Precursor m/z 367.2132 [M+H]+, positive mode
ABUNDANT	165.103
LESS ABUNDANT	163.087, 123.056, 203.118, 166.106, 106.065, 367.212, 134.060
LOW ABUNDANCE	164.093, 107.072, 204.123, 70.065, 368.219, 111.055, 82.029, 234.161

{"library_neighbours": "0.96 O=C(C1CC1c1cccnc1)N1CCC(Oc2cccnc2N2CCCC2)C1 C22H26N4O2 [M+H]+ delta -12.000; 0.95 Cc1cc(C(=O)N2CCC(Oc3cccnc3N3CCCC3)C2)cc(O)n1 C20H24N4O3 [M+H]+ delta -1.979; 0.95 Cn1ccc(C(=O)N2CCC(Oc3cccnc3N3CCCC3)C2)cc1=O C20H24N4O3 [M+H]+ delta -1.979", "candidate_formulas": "C21H26N4O2 (+0.9 ppm), C18H32F2O3S (+5.2 ppm), C17H32ClFN2O3 (-7.2 ppm), C19H36Cl2O2 (-9.0 ppm); 40 CHNOPSFCl formulas within 10 ppm", "formula": "C21H26N4O2", "fragments": "165.103 C9H13N2O+, 163.087 C9H11N2O+, 123.056 C6H7N2O+", "rdbe": "11", "smiles": "CC(C(=O)N1CCC(Oc2cccnc2N2CCCC2)C1)c1cccnc1", "instrument": "Bruker timsTOF Pro 2", "collision_energy": "40 eV", "ccs": "180.1"}
